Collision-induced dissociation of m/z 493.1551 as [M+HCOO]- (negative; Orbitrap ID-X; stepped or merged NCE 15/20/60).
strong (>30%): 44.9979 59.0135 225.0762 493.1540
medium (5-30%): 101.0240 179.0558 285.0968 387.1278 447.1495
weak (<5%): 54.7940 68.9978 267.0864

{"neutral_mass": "448.1581", "precursor_ion": "C20H29O14-", "fragments": "447.1495 C19H27O12-; 285.0968 C13H17O7-; 225.0762 C11H13O5-; 59.0135 C2H3O2-; 44.9979 CHO2-", "neutral_losses": "CH2O2 (formic acid from the adduct) to 447.1495", "diagnostic_ions": "59.0135 = acetate or sugar cross-ring ion", "formula": "C19H28O12", "rdbe": "6", "class": "Lipids and lipid-like molecules > Prenol lipids > Terpene glycosides", "np_class": "Terpenoids > Monoterpenoids", "groups": "ester, alcohol, methoxy, glycoside", "smiles": "C(C)(=O)OC1(C)CC(O)C2C(C(=O)OC)=COC(OC3OC(CO)C(O)C(O)C3O)C21", "main_family": "Lamiaceae"}
